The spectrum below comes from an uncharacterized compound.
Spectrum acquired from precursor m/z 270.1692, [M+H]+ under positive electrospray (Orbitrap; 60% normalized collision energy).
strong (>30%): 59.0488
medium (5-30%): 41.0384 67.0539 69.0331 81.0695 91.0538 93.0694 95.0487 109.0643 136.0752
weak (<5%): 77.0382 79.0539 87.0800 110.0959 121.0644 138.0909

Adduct [M+H]+ -> M = 270.1692 - 1.0073 = 269.1619 Da
Only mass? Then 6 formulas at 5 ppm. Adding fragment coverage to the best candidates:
C8H24N5O3P +0.9 ppm, 56%
C12H25F2NOS -2.1 ppm, 56%
C7H20FN7O3 +2.8 ppm, 64%
C14H23NO4 -2.9 ppm, 100%
Of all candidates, C14H23NO4 explains the product ions best (-2.9 ppm, RDBE 4).
The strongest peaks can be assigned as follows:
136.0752 C8H10NO+, loss of C6H14O3
109.0643 C7H9O+, loss of C7H15NO3
95.0487 C6H7O+, loss of C8H17NO3
93.0694 C7H9+, loss of C7H15NO4
91.0538 C7H7+, loss of C7H17NO4
81.0695 C6H9+, loss of C8H15NO4
67.0539 C5H7+, loss of C9H17NO4
59.0488 C3H7O+, loss of C11H17NO3
41.0384 C3H5+, loss of C11H19NO4
Identified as CCOC(CC)C(=O)N1CCC2(CC1)CC2C(=O)O (molecular formula C14H23NO4).
Isomeric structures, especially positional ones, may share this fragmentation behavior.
